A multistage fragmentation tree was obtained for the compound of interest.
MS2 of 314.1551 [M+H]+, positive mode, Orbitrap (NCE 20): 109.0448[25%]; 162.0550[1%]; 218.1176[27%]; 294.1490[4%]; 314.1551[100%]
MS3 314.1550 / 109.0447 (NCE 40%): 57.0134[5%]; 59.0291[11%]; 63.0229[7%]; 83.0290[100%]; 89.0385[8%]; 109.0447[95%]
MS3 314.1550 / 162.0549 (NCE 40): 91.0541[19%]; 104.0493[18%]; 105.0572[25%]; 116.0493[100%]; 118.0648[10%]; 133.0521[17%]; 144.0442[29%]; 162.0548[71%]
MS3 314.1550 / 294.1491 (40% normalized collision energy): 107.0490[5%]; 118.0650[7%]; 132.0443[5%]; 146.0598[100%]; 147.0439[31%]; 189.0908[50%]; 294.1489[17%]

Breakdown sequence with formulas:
C19H21FNO2+, minus C12H15NO2 gives C7H6F+
C19H21FNO2+, minus C10H13F gives C9H8NO2+
C19H21FNO2+, minus FH gives C19H20NO2+
{"formula": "C19H20FNO2", "smiles": "CCCOc1cccc2c1CCN(Cc1ccc(F)cc1)C2=O"}
